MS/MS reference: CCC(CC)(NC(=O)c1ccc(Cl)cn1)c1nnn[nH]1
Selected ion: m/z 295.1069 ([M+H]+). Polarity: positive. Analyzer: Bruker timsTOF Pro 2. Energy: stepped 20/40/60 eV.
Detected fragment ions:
# over 30%
111.9954 139.9906 157.0170
# 5 to 30%
76.0195 79.0550 111.0924 139.0984 225.0804
